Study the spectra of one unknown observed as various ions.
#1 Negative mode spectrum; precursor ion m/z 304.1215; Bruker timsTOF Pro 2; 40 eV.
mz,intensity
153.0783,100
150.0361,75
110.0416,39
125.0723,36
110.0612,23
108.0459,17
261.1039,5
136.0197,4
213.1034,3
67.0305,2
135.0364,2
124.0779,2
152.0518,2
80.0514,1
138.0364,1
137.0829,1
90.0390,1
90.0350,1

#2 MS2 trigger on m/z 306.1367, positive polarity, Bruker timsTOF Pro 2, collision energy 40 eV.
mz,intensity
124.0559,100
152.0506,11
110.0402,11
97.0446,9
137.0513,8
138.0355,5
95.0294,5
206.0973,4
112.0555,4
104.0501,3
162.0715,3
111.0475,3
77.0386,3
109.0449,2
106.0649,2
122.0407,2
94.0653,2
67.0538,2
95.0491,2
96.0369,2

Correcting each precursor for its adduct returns 305.1288 from 304.1215 as [M-H]-; 305.1294 from 306.1367 as [M+H]+.
1. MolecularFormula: C14H16FN5O2
2. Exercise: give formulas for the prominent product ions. from the [M+H]+ precursor, 152.0506 C8H7FNO+; 138.0355 C7H5FNO+; 124.0559 C7H7FN+; 110.0402 C6H5FN+; 97.0446 C6H6F+
3. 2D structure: O=C(Cn1nnnc1C1CCOCC1)Nc1cccc(F)c1
